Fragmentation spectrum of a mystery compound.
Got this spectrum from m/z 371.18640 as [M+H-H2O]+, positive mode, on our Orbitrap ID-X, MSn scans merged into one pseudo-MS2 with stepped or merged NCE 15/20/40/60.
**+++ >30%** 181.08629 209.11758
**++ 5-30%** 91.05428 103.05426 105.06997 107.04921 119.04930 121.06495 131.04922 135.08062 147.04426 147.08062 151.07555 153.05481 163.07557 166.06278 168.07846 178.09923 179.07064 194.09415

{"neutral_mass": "388.1886", "precursor_ion": "C22H27O5+", "fragments": "209.11758 C12H17O3+, 194.09415 C11H14O3+, 181.08629 C10H13O3+, 178.09923 C11H14O2+, 91.05428 C7H7+", "diagnostic_ions": "107.04921 = hydroxybenzyl, 91.05428 = benzyl/tropylium", "formula": "C22H28O6", "rdbe": "9", "class": "Phenylpropanoids and polyketides > Cinnamyl alcohols", "groups": "alcohol; methoxy; benzene ring", "smiles": "c1cc(OC(C)Cc2cc(OC)c(OC)c(OC)c2)c(OC)cc1C=CCO"}
